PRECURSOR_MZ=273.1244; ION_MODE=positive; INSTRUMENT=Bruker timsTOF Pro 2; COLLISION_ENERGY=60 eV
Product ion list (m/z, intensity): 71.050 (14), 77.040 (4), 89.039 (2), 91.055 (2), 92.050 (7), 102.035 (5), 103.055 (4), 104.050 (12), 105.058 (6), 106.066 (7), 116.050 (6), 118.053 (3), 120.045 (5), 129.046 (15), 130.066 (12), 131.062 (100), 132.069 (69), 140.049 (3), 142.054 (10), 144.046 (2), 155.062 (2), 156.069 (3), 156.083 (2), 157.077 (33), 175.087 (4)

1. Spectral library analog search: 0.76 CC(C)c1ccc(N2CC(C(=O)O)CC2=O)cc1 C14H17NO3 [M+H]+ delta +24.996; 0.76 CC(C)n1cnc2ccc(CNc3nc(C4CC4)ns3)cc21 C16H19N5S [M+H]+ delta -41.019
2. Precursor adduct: [M+H]+
3. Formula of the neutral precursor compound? C15H16N2O3
4. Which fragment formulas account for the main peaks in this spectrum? 157.077 C10H9N2+, 142.054 C9H6N2+, 132.069 C8H8N2+, 131.062 C8H7N2+, 130.066 C9H8N+, 129.046 C8H5N2+, 104.050 C7H6N+, 71.050 C4H7O+
5. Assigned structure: Cc1cnc(-c2ccccc2NC(=O)C2CCCO2)o1
